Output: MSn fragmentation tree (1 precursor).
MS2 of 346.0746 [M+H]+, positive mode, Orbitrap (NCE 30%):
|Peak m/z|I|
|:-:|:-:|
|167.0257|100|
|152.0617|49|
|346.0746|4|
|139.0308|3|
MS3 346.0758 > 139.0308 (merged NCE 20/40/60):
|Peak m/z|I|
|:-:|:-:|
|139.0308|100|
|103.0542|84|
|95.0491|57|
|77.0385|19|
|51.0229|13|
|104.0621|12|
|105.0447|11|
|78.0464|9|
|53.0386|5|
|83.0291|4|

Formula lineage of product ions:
C17H14ClFN3O2+ -(C9H6FN3O2)-> C8H8Cl+
FORMULA	C17H13ClFN3O2
SMILES	O=C(Nc1n[nH]c2ccc(F)cc12)C1CCOc2ccc(Cl)cc21
